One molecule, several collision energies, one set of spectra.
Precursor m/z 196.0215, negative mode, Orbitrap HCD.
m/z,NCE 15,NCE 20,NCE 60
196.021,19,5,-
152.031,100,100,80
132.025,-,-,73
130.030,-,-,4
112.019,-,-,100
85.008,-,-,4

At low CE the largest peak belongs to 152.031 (C8H4F2N-); by high CE, 112.019 (C8H2N-) is largest.
adduct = [M-H]-
fragments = 152.031 C8H4F2N-; 132.025 C8H3FN-; 112.019 C8H2N-
formula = C9H5F2NO2
smiles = O=C(O)c1cc2c(F)c(F)ccc2[nH]1
name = 4,5-DIFLUORO-1H-INDOLE-2-CARBOXYLIC ACID
